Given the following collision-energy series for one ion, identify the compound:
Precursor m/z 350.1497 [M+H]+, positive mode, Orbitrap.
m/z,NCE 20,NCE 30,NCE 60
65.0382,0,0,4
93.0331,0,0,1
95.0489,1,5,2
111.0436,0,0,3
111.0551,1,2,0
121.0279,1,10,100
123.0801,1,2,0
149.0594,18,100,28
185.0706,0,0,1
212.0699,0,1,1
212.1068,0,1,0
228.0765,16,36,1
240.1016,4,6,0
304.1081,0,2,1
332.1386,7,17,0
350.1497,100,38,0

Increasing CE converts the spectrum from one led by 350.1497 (C20H20N3O3+) to one led by 121.0279 (C7H5O2+).
fragments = 332.1386 C20H18N3O2+, 228.0765 C12H10N3O2+, 149.0594 C9H9O2+, 121.0279 C7H5O2+
formula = C20H19N3O3
smiles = CCOc1ccc(C(=O)Nc2ccc(Oc3ccc(C)nn3)cc2)cc1
